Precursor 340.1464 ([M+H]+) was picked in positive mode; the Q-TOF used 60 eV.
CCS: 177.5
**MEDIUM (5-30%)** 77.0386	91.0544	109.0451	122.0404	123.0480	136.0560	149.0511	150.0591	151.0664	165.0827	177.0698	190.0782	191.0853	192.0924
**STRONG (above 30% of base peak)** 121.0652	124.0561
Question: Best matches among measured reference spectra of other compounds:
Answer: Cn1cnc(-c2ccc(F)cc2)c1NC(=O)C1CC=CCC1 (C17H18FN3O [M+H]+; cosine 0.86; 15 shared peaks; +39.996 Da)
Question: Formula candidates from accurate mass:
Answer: C19H18FN3O2 (+2.4 ppm), C11H23ClFN7S (-5.0 ppm), C17H17F4N3 (+9.6 ppm); 51 CHNOPSFCl formulas within 10 ppm
Question: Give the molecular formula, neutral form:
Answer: C19H18FN3O2
Question: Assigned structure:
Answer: c1(NC(=O)Cc2ccc(OC)cc2)c(-c2ccc(F)cc2)ncn1C
Question: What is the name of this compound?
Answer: N-[4-(4-fluorophenyl)-1-methyl-1H-imidazol-5-yl]-2-(4-methoxyphenyl)acetamide
